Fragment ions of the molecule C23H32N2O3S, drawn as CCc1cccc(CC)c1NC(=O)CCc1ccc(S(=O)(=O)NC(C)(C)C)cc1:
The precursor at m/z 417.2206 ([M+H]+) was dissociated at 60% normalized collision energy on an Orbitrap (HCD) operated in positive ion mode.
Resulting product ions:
91.0538 / 20; 105.0695 / 46; 120.0804 / 41; 121.0644 / 40; 122.0960 / 26; 131.0852 / 12; 134.0960 / 17; 148.1117 / 100; 149.1193 / 17; 150.1274 / 17; 158.0961 / 34; 176.1067 / 38
